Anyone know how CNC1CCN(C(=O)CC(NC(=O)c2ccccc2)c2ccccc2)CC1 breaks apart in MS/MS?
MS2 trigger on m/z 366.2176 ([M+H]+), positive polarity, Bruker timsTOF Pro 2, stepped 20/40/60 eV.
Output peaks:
70.066[0.02], 77.040[0.20], 84.082[0.36], 96.082[0.06], 103.055[0.32], 105.035[1.00], 113.072[0.44], 115.124[0.70], 122.061[0.03], 131.050[0.83], 141.103[0.36], 210.092[0.68], 245.166[0.30], 252.103[0.84], 366.219[0.98]
